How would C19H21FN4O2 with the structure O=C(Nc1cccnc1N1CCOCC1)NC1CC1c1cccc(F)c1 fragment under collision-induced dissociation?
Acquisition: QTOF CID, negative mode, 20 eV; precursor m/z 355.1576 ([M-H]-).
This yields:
355.156 4
178.098 100
176.081 8
176.049 10
150.073 16
148.057 7
132.056 31
